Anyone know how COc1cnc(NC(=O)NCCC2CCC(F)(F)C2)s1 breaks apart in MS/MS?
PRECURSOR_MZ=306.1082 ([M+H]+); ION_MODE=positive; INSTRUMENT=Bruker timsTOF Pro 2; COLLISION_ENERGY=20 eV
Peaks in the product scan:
INTENSE | 131.028 [C4H7N2OS+], 306.109 [C12H18F2N3O2S+]
MODERATE | 133.024, 157.007 [C5H5N2O2S+], 286.103 [C12H17FN3O2S+]
FAINT | 116.004, 150.110 [C7H14F2N+]
Ion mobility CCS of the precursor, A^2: 167.8
